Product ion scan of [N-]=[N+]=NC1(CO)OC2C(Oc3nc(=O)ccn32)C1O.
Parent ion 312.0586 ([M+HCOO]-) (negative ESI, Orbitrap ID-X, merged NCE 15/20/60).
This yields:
41.9981 / 17%; 42.0093 / 6%; 44.9978 / 8%; 68.0137 / 3%; 82.0294 / 4%; 94.0294 / 3%;
95.0247 / 9%; 110.0243 / 2%; 111.0196 / 18%; 123.0196 / 2%; 125.0352 / 9%; 153.0301 / 45%;
180.0298 / 2%; 181.0250 / 100%; 266.0521 / 17%
